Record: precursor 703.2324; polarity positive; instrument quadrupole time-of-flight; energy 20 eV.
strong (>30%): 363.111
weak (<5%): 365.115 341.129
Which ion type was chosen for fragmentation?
[2M+Na]+
Identify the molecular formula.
C22H16N2O2
Give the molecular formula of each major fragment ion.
363.111 C22H16N2NaO2+
